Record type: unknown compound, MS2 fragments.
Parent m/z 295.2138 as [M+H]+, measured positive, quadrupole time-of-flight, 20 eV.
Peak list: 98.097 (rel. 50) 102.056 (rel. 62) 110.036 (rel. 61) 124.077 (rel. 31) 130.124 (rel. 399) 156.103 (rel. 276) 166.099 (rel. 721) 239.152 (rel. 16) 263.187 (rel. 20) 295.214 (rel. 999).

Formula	C15H26N4O2
Groups	methoxy; urea; piperidine; pyrazole
Smiles	COCC1CCCN(C(=O)Nc2cnn(CC(C)C)c2)C1
